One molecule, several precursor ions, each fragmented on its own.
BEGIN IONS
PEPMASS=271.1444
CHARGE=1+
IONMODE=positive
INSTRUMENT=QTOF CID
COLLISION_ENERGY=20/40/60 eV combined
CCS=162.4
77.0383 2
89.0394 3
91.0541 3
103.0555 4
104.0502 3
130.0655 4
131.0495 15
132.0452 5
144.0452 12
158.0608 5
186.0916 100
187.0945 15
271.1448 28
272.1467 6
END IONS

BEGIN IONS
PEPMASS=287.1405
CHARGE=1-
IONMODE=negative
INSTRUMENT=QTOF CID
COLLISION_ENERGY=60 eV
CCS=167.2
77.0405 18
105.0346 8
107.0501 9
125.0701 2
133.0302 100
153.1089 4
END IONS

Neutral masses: 288.1477 from 271.1444 as [M+H-H2O]+, 288.1478 from 287.1405 as [M-H]-.
- Elemental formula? C16H20N2O3
- Main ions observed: from the [M-H]- precursor, 133.0302 C8H5O2-, 107.0501 C7H7O-, 105.0346 C7H5O-, 77.0405 C6H5-
- Annotated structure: O=C(NC1CC1)C1CCCN1C(=O)Cc1ccccc1O
